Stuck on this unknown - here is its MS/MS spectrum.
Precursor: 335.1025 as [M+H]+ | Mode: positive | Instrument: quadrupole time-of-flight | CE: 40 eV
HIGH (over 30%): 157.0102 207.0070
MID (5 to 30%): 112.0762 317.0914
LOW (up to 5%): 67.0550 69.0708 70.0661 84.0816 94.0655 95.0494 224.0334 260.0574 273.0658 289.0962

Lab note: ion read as [M+H]+, so M = 335.1025 - 1.0073 = 334.0952 Da.
Of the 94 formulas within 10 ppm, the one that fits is C14H14F4N2O3 (+3.5 ppm, RDBE 7).
Proposed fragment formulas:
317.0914 C14H13F4N2O2+, loss of water (H2O)
289.0962 C13H13F4N2O+, loss of CH2O2
260.0574 C11H8F4N2O+, loss of C3H7O2
207.0070 C8H3F4O2+, loss of C6H12N2O
112.0762 C6H10NO+, loss of C8H5F4NO2
95.0494 C6H7O+, loss of C8H8F4N2O2
Interpreted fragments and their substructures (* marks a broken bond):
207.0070 *C(=O)c1c(F)cc(OC(F)F)cc1F
112.0762 *CC1CCCC(=O)N1
What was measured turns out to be O=C1CCCC(CNC(=O)c2c(F)cc(OC(F)F)cc2F)N1, i.e. C14H14F4N2O3.
